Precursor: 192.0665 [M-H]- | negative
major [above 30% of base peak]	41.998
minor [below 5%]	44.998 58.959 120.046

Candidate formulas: C8H13F2NS (+0.5 ppm), C10H11NO3 (-0.6 ppm), C5H12ClN5O (+3.8 ppm)
Formula: C10H11NO3
Give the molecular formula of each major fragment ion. 41.998 CNO-
Loss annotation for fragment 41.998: C9H10O2
Key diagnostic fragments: 41.998 = cyanate
What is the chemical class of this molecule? Benzene and substituted derivatives
Name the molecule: Betamipron
What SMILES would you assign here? C(CNC(=O)c1ccccc1)C(=O)O
Which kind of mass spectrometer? Orbitrap ID-X
Energy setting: NCE 60%
